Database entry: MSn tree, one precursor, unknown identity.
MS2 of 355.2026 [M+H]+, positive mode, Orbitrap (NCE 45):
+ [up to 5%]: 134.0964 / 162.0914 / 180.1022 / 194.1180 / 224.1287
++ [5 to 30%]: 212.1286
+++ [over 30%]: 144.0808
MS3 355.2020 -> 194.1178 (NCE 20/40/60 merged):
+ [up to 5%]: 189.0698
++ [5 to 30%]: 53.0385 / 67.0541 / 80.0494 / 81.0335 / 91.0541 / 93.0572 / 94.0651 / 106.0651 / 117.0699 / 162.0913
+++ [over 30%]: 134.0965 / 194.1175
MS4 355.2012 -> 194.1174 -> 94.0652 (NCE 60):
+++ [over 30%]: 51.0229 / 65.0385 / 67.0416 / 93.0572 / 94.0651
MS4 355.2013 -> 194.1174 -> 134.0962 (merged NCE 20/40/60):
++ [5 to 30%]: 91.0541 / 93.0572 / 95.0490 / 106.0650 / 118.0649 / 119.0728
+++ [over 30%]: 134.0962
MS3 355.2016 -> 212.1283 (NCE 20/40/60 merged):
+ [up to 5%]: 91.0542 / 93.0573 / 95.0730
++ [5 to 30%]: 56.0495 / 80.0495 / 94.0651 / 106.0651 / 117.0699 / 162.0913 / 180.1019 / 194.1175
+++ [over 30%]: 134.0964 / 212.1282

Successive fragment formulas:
C21H27N2O3+ -(C10H11NO)-> C11H16NO2+ -(C5H8O2)-> C6H8N+
C21H27N2O3+ -(C10H11NO)-> C11H16NO2+ -(C2H4O2)-> C9H12N+
C21H27N2O3+ -(C10H9N)-> C11H18NO3+
Empirical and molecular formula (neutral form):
C21H26N2O3
Predicted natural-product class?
Alkaloids; Tryptophan alkaloids
Putative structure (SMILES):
COC(=O)C1C(O)CCC2CN3CCc4c([nH]c5ccccc45)C3CC21
